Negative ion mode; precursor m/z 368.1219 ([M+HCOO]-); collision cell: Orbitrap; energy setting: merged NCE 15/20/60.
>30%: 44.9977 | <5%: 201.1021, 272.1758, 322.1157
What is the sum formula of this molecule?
C16H16F3N3O
Translate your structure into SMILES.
NC(=O)C1CCN(c2ccnc3cc(C(F)(F)F)ccc23)CC1
